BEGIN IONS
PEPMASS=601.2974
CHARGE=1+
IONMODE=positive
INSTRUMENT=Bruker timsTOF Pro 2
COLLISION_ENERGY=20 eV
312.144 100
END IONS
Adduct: [2M+Na]+
Neutral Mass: 289.1539
Formula: C14H19N5O2
